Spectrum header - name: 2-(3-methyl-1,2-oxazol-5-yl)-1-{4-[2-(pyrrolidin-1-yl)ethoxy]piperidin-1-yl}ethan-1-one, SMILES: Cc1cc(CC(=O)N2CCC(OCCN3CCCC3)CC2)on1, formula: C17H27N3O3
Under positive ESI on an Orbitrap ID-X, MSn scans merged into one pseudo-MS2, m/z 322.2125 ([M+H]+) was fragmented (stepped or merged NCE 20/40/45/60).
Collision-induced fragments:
strong [30-100%] at m/z 322.212 [C17H28N3O3+]	98.096 [C6H12N+]	84.080 [C5H10N+]	56.049 [C3H6N+].
medium [5-30%] at m/z 116.107 [C6H14NO+]	199.180 [C11H23N2O+]	184.087	55.054 [C4H7+].
weak [0-5%] at m/z 124.039 [C6H6NO2+]	82.028 [C4H4NO+]	155.060	108.081 [C7H10N+]	55.018 [C3H3O+]	67.054 [C5H7+]	69.070 [C5H9+].
